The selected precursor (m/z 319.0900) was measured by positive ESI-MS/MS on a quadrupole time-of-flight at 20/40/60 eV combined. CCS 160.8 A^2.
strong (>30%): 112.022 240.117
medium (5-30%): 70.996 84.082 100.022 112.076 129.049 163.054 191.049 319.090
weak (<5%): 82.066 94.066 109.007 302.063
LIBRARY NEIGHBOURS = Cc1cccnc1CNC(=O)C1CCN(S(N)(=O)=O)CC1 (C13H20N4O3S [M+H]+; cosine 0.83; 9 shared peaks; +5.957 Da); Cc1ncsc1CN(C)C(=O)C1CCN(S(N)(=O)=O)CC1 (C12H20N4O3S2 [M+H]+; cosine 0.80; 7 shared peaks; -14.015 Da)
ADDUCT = [M+H]+
FORMULA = C11H18N4O3S2
FRAGMENTS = 240.117 C11H18N3OS+, 129.049 C5H9N2S+, 112.076 C6H10NO+, 112.022 C5H6NS+, 84.082 C5H10N+
DIAGNOSTIC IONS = 84.082 = tetrahydropyridinium (piperidine type)
GROUPS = amide, sulfonamide, piperidine, thiazole
SMILES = Cc1ncc(CNC(=O)C2CCN(S(N)(=O)=O)CC2)s1
